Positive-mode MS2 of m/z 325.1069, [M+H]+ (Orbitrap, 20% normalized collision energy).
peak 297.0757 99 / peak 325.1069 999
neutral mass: 324.0998
candidate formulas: C19H16O5 (-0.5 ppm), C11H20N2O7S (+1.5 ppm), C20H17FOS (+3.7 ppm); 38 CHNOPSFCl formulas within 5 ppm
formula: C19H16O5
fragments: 297.0757 C17H13O5+
groups: ester, benzene ring
name: Efloxate
smiles: CCOC(=O)COc1ccc2c(=O)cc(-c3ccccc3)oc2c1
